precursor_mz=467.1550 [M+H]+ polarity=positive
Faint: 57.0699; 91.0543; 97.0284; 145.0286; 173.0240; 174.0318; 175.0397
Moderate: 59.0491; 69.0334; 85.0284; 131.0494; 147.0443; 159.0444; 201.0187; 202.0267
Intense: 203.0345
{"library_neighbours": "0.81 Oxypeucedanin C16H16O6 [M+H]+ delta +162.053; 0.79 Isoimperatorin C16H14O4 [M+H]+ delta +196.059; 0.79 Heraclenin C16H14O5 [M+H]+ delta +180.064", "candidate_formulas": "C22H26O11 (+0.5 ppm), C17H31N4O5PS2 (+0.8 ppm), C12H28Cl2N8O7 (+4.1 ppm); 165 CHNOPSFCl formulas within 5 ppm", "formula": "C22H26O11", "fragments": "203.0345 C11H7O4+, 202.0267 C11H6O4+, 201.0187 C11H5O4+, 159.0444 C10H7O2+, 85.0284 C4H5O2+", "diagnostic_ions": "57.0699 = butyl cation", "rdbe": "10", "class": "Phenylpropanoids and polyketides > Coumarins and derivatives > Furanocoumarins", "groups": "alcohol, glycoside, benzene ring, furan", "smiles": "CC(C)(OC1OC(CO)C(O)C(O)C1O)C(O)COc1c2ccoc2cc2oc(=O)ccc12", "instrument": "Orbitrap ID-X", "collision_energy": "60% (normalized)"}
